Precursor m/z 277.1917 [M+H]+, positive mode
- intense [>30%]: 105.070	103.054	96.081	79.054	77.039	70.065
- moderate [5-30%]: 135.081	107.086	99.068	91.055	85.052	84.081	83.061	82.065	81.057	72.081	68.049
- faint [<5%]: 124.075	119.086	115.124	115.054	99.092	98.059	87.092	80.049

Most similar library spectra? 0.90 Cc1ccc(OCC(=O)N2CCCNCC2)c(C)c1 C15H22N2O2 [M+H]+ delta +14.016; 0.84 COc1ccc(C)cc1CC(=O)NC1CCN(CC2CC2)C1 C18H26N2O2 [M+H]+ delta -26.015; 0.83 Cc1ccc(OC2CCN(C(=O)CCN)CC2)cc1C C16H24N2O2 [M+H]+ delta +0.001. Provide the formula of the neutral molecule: C16H24N2O2. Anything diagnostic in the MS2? 77.039 = phenyl. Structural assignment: Cc1ccc(C)c(OCC(=O)N2CCCN(C)CC2)c1. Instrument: Bruker timsTOF Pro 2. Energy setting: 60 eV. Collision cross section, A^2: 158.7.
